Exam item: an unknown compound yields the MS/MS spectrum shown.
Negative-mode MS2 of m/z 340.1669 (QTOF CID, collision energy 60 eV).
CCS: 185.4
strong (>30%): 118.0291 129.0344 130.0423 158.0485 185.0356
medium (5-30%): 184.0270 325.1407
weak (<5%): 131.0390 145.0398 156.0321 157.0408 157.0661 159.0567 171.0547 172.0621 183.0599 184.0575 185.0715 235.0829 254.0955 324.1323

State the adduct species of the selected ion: [M-H]-. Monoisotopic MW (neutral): 341.1739. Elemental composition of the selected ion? C19H22N3O3-. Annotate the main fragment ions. 325.1407 C18H19N3O3-, 185.0715 C11H9N2O-, 185.0356 C10H5N2O2-, 184.0270 C10H4N2O2-, 171.0547 C10H7N2O-, 159.0567 C9H7N2O-, 158.0485 C9H6N2O-, 130.0423 C7H4N3-. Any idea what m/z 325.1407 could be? C18H19N3O3-. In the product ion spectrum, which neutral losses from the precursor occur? CH3 (a methyl radical) to 325.1407. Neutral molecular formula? C19H23N3O3. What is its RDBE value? 10. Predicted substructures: amide; methoxy; benzene ring; morpholine; pyrazole. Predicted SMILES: COc1ccc(-c2n[nH]cc2C(=O)N2CCOC3CCCCC32)cc1.
